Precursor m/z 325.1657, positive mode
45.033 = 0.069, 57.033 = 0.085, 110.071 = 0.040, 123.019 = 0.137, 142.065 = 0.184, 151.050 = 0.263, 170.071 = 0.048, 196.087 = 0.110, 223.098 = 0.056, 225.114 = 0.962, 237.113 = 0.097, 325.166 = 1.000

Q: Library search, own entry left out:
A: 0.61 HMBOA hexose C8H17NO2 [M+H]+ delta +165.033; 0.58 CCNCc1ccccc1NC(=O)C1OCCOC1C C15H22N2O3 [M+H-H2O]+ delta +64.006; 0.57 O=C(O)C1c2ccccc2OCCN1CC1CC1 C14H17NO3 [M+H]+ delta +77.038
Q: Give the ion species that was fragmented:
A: [M+H]+
Q: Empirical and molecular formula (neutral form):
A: C18H20N4O2
Q: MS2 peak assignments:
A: 237.113 C14H13N4+, 225.114 C13H13N4+, 223.098 C13H11N4+, 196.087 C12H10N3+, 170.071 C10H8N3+, 57.033 C3H5O+, 45.033 C2H5O+
Q: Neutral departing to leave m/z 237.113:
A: C4H8O2
Q: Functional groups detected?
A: benzene ring; pyrazole; pyrimidine
Q: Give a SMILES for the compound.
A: CN(CC1COCCO1)c1cc(-c2ccccc2)nc2ccnn12
Q: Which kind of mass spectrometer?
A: Orbitrap ID-X
Q: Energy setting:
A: merged NCE 20/45/60
